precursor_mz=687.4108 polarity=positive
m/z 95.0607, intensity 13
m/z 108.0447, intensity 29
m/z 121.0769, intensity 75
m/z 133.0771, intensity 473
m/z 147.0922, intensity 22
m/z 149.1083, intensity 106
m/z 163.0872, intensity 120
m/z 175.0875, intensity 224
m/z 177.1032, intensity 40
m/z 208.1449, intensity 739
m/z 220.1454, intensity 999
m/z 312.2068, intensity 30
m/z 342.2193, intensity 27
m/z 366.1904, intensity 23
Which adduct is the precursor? [2M+H]+
Best-fit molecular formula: C18H25N5O2
Please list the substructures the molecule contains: amide, lactam, pyrazole
In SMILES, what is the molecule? CCN1C(=O)CCC(CNC(=O)c2[nH]ccc2C)C1c1cnn(C)c1
Instrument: Bruker timsTOF Pro 2
Collision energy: 60 eV
CCS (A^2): 272.6
